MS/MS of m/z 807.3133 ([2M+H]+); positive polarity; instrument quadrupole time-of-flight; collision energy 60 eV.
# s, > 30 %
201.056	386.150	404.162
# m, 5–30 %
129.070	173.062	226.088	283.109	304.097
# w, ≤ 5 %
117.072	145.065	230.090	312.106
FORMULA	C23H21N3O4
SMILES	c1(-n2c(=O)c(NC(=O)c3cc(=O)c4ccc(C)c(C)c4o3)c(C)n2C)ccccc1
